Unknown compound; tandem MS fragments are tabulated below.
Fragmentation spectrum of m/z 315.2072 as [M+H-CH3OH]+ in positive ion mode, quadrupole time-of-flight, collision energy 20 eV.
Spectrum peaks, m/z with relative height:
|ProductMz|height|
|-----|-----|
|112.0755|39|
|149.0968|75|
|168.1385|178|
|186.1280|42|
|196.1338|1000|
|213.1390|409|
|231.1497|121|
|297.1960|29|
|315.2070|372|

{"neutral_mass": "346.2256", "precursor_ion": "C19H27N2O2+", "fragments": "231.1497 C14H19N2O+, 213.1390 C14H17N2+, 196.1338 C11H18NO2+, 168.1385 C10H18NO+, 149.0968 C10H13O+", "formula": "C20H30N2O3", "rdbe": "7", "groups": "amide; methoxy; benzene ring; piperidine", "smiles": "COC(C)c1cccc(NC(=O)C2CCCN(C(=O)C(C)(C)C)C2)c1", "name": "1-(2,2-dimethylpropanoyl)-N-[3-(1-methoxyethyl)phenyl]piperidine-3-carboxamide"}
